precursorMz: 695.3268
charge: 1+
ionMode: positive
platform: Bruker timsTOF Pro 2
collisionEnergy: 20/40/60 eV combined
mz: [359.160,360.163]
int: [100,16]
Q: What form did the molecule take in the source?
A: [2M+Na]+
Q: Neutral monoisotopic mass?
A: 336.1699
Q: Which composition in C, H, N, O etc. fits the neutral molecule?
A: C18H20N6O
Q: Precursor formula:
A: C36H40N12NaO2+
